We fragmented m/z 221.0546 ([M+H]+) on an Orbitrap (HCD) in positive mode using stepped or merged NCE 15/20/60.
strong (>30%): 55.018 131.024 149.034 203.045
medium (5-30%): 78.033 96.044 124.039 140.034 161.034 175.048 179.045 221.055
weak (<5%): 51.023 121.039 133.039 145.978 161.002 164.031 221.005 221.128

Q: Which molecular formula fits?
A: C10H8N2O4
Q: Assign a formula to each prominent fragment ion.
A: 203.045 C10H7N2O3+, 149.034 C7H5N2O2+, 55.018 C3H3O+
Q: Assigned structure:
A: O=C(O)CCN1C(=O)c2cccnc2C1=O
